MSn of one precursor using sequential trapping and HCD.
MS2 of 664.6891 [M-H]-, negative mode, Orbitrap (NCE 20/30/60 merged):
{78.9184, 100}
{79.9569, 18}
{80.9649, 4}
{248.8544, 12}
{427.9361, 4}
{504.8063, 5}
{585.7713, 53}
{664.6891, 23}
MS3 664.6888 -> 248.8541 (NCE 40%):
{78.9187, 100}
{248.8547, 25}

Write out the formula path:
C19H9Br4O5S- -(C13H6Br2O4S)-> C6H3Br2O-
{"formula": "C19H10Br4O5S", "class": "Benzofurans / Benzofuranones", "smiles": "Brc1cc(C2(c3cc(Br)c(O)c(Br)c3)OS(=O)(=O)c3ccccc32)cc(Br)c1O", "name": "Bromophenol blue"}
